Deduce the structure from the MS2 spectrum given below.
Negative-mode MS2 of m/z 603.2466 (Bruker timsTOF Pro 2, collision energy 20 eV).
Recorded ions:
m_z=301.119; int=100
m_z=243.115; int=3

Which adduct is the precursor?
[2M-H]-
What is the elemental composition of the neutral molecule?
C16H18N2O4
Give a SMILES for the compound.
C(=O)(O)COc1cccc(CNC(=O)c2ccc(C)n2C)c1
